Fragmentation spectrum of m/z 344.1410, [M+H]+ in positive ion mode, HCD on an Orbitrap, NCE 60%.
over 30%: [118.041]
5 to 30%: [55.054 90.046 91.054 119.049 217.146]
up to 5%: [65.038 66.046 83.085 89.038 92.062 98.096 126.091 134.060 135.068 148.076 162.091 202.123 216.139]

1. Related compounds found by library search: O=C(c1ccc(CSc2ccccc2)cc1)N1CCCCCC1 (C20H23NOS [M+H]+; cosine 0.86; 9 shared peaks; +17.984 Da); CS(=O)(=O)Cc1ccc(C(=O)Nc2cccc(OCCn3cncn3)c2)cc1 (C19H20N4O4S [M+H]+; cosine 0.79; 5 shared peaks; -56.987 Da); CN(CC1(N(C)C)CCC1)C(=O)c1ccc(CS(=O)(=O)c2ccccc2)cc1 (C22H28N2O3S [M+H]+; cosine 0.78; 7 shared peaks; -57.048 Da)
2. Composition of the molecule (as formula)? C20H22ClNO2
3. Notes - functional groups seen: amide; benzene ring; piperidine; aryl chloride
4. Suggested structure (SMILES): CC1CCCCN1C(=O)c1cccc(COc2ccccc2Cl)c1
